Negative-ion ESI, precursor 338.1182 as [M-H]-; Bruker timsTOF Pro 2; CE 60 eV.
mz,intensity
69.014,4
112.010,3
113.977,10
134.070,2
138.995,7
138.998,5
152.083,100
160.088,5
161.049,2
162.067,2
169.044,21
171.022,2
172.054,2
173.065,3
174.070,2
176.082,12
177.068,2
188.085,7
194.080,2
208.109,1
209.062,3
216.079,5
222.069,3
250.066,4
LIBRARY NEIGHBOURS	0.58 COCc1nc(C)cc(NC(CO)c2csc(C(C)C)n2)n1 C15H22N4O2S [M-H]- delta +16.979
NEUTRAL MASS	339.1253
CANDIDATE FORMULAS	C15H21N3O4S (+0.6 ppm), C18H18ClN5 (+1.2 ppm), C18H20F3NS (-4.1 ppm), C13H26NO5PS (-4.3 ppm), C17H22ClNO4 (+5.1 ppm); 59 CHNOPSFCl formulas within 10 ppm
FORMULA	C15H21N3O4S
FRAGMENTS	250.066 C11H12N3O2S-; 169.044 C7H9N2OS-; 138.998 C5H3N2OS-
RDBE	7
SMILES	c1sc(NC(=O)C2CCCCN2C(=O)CC)nc1CC(=O)OC
